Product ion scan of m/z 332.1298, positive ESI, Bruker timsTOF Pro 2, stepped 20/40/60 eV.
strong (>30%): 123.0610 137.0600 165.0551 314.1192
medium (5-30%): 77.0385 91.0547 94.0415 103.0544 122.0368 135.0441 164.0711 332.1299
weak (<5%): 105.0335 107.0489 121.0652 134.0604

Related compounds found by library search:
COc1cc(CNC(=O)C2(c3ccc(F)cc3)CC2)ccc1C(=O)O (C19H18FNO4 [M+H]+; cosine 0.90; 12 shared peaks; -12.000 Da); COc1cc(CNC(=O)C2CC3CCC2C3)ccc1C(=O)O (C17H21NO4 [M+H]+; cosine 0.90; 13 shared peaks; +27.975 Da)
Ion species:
[M+H]+
Monoisotopic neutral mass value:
331.1220
Candidate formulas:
C11H18FN7O2S (-0.4 ppm), C18H18FNO4 (+1.6 ppm), C15H19F2NO5 (-1.8 ppm); 58 CHNOPSFCl formulas within 10 ppm
Proposed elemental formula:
C18H18FNO4
What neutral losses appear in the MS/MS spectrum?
H2O (water) to 314.1192
Identify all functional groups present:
carboxylic acid; amide; methoxy; benzene ring; aryl fluoride
Resolved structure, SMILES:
COc1cc(CNC(=O)C(C)c2ccccc2F)ccc1C(=O)O
